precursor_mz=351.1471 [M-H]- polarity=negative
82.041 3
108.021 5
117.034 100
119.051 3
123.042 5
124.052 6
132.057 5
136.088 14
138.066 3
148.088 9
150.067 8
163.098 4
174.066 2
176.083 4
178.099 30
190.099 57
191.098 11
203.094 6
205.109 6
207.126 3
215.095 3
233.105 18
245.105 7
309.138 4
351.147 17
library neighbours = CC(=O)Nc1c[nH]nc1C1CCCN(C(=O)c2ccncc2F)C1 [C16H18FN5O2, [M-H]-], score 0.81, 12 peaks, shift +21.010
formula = C19H20N4O3
fragments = 190.099 C10H12N3O-, 178.099 C9H12N3O-, 117.034 C8H5O-
smiles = [nH]1cc(NC(C)=O)c(C2CCCN(C(=O)c3cc4ccccc4o3)C2)n1
name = N-{3-[1-(1-benzofuran-2-carbonyl)piperidin-3-yl]-1H-pyrazol-4-yl}acetamide
instrument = Bruker timsTOF Pro 2
collision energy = 40 eV
ccs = 185.1
